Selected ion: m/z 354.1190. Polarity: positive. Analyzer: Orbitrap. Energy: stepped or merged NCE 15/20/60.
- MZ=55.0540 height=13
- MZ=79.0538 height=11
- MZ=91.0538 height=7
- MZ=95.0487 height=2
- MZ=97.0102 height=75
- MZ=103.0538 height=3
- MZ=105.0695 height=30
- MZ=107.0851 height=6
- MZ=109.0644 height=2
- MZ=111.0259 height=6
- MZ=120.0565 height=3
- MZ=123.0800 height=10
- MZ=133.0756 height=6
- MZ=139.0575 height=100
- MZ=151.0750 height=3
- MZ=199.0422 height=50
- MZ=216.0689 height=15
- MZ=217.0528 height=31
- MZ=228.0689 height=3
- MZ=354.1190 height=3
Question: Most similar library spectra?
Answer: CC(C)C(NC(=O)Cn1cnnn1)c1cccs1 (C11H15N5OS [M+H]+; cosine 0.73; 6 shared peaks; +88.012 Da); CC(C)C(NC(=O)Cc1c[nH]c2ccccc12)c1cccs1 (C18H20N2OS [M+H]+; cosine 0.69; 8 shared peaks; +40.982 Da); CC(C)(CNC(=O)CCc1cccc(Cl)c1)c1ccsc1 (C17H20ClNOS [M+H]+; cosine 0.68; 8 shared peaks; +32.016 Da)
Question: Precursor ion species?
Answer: [M+H]+
Question: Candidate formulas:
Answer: C17H23NO3S2 (-0.6 ppm), C7H19ClF3N9S (-2.1 ppm), C12H23F4NO2S2 (+3.1 ppm); 41 CHNOPSFCl formulas within 5 ppm
Question: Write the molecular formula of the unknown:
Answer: C17H23NO3S2
Question: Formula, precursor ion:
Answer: C17H24NO3S2+
Question: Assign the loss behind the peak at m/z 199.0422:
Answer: C8H13NS
Question: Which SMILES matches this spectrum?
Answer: COc1cc(C)c(C)cc1S(=O)(=O)NCC(C)(C)c1ccsc1
